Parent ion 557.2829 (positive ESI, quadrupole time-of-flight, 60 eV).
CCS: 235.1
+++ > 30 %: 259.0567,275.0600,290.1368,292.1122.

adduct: [2M+Na]+
formula: C14H21NO4
fragments: 290.1368 C14H21NNaO4+
